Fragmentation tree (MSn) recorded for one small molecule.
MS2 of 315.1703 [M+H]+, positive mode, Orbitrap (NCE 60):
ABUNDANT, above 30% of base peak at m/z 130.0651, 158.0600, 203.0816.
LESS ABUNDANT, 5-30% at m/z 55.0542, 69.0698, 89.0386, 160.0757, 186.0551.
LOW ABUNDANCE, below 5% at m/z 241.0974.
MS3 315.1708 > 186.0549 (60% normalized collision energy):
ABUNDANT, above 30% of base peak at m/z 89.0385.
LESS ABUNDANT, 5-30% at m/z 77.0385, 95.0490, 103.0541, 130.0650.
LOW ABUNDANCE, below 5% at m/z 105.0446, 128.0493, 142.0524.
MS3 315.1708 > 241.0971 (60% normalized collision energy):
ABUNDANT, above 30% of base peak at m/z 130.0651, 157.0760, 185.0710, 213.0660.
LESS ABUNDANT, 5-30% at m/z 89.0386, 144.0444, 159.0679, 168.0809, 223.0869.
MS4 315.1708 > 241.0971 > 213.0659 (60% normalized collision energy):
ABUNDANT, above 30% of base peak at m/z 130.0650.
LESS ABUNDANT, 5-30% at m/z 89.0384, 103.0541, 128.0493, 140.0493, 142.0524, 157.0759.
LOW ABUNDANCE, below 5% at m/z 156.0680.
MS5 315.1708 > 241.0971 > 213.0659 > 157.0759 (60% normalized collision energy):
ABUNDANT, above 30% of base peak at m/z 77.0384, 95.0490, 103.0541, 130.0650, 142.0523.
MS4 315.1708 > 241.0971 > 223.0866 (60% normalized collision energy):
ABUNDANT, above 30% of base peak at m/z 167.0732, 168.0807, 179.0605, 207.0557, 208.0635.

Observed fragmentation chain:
C18H23N2O3+ -(C7H15NO)-> C11H8NO2+
C18H23N2O3+ -(C4H10O)-> C14H13N2O2+ -(C2H4)-> C12H9N2O2+ -(C2O2)-> C10H9N2+
C18H23N2O3+ -(C4H10O)-> C14H13N2O2+ -(H2O)-> C14H11N2O+
Formula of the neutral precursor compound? C18H22N2O3
Connectivity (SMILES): Cn1c(=O)cc(C(=O)NC2CCOC(C)(C)C2)c2ccccc21
